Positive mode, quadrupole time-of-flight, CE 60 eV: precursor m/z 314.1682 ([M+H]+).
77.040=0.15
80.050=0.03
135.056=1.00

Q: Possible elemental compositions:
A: C18H23N3S (-1.1 ppm), C15H21F2N3O2 (+2.4 ppm), C15H24FN3OS (-4.8 ppm), C10H22ClF2N7 (+5.1 ppm); 25 CHNOPSFCl formulas within 10 ppm
Q: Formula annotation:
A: C15H21F2N3O2
Q: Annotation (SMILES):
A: n1[nH]c2c(c1C(=O)NCC(F)(F)C1(O)CCCCC1)CCC2
